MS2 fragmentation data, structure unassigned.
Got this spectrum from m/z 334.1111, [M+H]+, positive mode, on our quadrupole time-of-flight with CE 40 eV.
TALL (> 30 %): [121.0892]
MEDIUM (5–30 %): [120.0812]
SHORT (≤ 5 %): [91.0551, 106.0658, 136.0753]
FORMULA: C17H19NO4S
GROUPS: carboxylic acid; aniline nitrogen; sulfonamide; benzene ring
SMILES: Cc1cccc(N(C)S(=O)(=O)c2ccc(CCC(=O)O)cc2)c1
